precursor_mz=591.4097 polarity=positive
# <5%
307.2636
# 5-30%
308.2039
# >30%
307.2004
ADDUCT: [2M+Na]+
NEUTRAL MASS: 284.2100
FORMULA: C15H28N2O3
FRAGMENTS: 307.2004 C15H28N2NaO3+
INSTRUMENT: Bruker timsTOF Pro 2
COLLISION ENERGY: 60 eV
CCS: 250.1
